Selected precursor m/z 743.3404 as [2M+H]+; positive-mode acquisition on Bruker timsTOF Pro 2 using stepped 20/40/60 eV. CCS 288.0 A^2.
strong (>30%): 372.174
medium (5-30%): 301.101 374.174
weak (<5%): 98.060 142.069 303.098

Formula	C20H25N3O2S
Smiles	Cc1c(NC(=O)c2cnc(C(C)(C)C)s2)cccc1C(=O)N1CCCC1
